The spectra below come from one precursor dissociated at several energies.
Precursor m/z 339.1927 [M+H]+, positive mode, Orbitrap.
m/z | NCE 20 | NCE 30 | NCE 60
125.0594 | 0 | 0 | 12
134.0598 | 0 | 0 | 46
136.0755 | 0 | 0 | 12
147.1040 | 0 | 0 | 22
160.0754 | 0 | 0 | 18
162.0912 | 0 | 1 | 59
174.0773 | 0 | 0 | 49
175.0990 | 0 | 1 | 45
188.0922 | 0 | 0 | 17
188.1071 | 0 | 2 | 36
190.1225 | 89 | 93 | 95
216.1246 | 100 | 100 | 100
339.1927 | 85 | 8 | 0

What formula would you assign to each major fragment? 216.1246 C11H14N5+, 190.1225 C12H16NO+, 188.1071 C12H14NO+, 188.0922 C9H10N5+, 174.0773 C8H8N5+, 162.0912 C10H12NO+, 160.0754 C10H10NO+, 147.1040 C10H13N+. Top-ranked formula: C18H22N6O. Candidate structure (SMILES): COc1cccc(N2CCCC(Nc3ncnc4c3cnn4C)C2)c1.
